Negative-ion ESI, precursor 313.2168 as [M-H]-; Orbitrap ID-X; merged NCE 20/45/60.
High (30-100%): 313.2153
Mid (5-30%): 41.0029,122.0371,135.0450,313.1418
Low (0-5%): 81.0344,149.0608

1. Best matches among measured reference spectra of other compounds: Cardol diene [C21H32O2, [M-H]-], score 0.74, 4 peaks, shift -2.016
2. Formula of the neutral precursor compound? C21H30O2
3. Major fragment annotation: 149.0608 C9H9O2-; 135.0450 C8H7O2-; 122.0371 C7H6O2-; 81.0344 C5H5O-
4. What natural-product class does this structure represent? Polyketides / Aromatic polyketides
5. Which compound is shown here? Cardol triene
6. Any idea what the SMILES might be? C=CCC=CCC=CCCCCCCCc1cc(O)cc(O)c1
